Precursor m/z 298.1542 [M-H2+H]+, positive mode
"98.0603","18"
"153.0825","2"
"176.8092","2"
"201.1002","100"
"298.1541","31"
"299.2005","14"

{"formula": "C17H21N3O2", "rdbe": "9", "smiles": "COC1CC(C(=O)N2CCCC2)N(c2ccc(C#N)cc2)C1", "instrument": "Bruker timsTOF Pro 2", "collision_energy": "20 eV", "ccs": "173.1"}
